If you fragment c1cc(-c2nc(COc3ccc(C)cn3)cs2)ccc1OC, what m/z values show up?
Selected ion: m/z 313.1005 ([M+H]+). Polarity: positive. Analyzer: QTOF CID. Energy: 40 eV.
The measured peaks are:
# m/z (Th),I(rel)
70.9954,37
134.0611,83
160.0764,3
177.0375,16
189.0241,4
204.0485,100
206.0460,7
